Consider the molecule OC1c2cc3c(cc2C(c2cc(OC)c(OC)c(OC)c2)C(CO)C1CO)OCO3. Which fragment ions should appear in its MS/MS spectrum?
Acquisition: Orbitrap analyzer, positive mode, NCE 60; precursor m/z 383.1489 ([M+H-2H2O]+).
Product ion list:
strong (>30%): 129.069 166.062 261.091 263.070 275.070 276.078 291.065 319.097
